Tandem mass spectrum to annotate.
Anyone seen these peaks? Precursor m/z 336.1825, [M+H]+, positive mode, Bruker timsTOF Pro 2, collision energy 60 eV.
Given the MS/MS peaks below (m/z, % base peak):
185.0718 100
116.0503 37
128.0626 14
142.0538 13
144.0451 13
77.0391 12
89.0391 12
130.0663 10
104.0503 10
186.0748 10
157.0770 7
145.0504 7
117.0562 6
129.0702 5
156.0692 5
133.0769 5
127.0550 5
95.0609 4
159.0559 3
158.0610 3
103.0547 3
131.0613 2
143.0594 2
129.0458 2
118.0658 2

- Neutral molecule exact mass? 335.1746
- Formula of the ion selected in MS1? C19H22N5O+
- Looking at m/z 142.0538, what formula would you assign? C9H6N2+
- Provide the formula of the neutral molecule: C19H21N5O
- Annotated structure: C1CCC(c2cnn(C)c2)N1C(=O)c1cn(-c2ccccc2)nc1C
